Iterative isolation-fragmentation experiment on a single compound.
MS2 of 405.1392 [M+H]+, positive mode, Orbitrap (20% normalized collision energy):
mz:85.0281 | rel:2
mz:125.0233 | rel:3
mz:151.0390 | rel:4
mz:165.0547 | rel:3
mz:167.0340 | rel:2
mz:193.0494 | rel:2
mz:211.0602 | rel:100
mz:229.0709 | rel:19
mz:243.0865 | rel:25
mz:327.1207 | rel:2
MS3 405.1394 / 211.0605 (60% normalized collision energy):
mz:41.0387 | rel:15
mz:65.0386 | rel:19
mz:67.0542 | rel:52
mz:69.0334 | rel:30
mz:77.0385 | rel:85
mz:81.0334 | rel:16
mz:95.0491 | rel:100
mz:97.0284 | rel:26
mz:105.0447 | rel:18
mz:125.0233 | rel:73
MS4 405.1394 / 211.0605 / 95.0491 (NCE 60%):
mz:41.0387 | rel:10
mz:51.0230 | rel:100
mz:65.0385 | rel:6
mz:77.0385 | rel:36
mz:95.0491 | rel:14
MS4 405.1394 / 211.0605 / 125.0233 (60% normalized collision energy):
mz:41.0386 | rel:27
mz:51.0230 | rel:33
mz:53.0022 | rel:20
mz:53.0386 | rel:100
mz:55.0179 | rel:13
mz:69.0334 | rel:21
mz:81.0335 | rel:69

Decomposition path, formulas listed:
C17H25O11+, minus C7H14O6 gives C10H11O5+, minus C4H4O4 gives C6H7O+
C17H25O11+, minus C7H14O6 gives C10H11O5+, minus C4H6O2 gives C6H5O3+
formula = C17H24O11
np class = Terpenoids > Monoterpenoids > Iridoids monoterpenoids
smiles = COC(=O)C1=COC(OC2OC(CO)C(O)C(O)C2O)C2C(C)CC(=O)C12O
name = Hastatoside
main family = Verbenaceae
